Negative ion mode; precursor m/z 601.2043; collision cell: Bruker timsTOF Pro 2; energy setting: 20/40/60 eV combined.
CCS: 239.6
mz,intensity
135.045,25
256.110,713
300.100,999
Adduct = [2M-H]-
Formula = C15H15N3O4
Fragments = 300.100 C15H14N3O4-, 256.110 C14H14N3O2-
Smiles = c1ccc(O)cc1C1CN(c2cnc(C(=O)O)cn2)CCO1
